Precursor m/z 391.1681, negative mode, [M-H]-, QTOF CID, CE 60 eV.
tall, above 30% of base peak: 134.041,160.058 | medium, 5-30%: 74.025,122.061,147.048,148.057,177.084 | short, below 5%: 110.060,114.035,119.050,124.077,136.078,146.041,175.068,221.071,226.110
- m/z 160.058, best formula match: C10H7FN-
- What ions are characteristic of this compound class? 74.025 = glycinate
- Provide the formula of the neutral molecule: C20H25FN2O5
- Equivalents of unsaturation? 9
- SMILES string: CCOC1COCCC1CC(=O)NC(Cc1c[nH]c2cc(F)ccc12)C(=O)O
